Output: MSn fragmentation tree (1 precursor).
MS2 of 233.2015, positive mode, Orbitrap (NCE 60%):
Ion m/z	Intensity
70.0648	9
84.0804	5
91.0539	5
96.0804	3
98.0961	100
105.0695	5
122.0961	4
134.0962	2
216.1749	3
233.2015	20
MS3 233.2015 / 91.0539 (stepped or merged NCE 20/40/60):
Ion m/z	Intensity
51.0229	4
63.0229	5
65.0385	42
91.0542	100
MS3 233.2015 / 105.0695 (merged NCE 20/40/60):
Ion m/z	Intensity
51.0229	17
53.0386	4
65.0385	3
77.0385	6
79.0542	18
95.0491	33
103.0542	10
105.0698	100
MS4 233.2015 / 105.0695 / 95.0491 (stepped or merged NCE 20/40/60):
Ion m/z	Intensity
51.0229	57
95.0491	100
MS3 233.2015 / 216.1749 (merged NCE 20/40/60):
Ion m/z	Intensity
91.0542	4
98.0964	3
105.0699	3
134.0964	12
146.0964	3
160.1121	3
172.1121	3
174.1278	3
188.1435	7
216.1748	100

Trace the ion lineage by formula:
C15H25N2+, minus C8H18N2 gives C7H7+
C15H25N2+, minus C7H16N2 gives C8H9+
C15H25N2+, minus H3N gives C15H22N+
Adduct: [M+H]+
Formula: C15H24N2
Class: Alkaloids and derivatives > Lupin alkaloids > Aloperine and related alkaloids
Smiles: C1=C2CCCNC2C2CC1C1CCCCN1C2
Name: Aloperine
Reported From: Sophora jaubertii, Sophora alopecuroides, Sophora tonkinensis and 1 more
